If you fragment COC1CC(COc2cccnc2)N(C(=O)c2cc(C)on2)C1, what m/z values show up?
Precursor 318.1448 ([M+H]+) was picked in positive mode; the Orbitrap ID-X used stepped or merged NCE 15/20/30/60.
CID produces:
strong (>30%): 128.034 223.108
medium (5-30%): 108.044
weak (<5%): 43.018 80.049 82.065 110.023
